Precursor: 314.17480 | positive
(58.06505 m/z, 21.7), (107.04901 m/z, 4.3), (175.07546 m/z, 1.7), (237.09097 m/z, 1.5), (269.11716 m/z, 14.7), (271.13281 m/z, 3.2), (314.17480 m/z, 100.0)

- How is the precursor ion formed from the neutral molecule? [M]+
- From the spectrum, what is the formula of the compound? C19H24NO3+
- Which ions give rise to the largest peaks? 269.11716 C17H17O3+, 107.04901 C7H7O+, 58.06505 C3H8N+
- Annotated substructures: phenol, methoxy, quaternary ammonium, benzene ring
- Output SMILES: COc1cc2c(cc1O)CC[N+](C)(C)C2Cc1ccc(O)cc1
- Which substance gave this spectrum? Lotusine
- Occurs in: Nelumbo nucifera, Magnolia officinalis
- Which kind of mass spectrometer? Orbitrap ID-X
- Which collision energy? NCE 20%
